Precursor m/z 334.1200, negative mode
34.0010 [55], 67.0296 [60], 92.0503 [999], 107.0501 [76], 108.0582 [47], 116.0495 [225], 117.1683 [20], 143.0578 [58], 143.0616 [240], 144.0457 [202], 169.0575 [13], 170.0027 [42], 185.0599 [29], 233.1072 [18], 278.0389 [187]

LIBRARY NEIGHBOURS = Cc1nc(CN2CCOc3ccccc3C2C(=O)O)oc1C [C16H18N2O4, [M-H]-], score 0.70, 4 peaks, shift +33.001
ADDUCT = [M-H]-
NEUTRAL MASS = 335.1270
FORMULA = C19H17N3O3
GROUPS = carboxylic acid; amide; benzene ring; pyrazole
SMILES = O=C(O)CCc1ccc(NC(=O)c2ccn(-c3ccccc3)n2)cc1
INSTRUMENT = Bruker timsTOF Pro 2
COLLISION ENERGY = 60 eV
CCS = 259.2
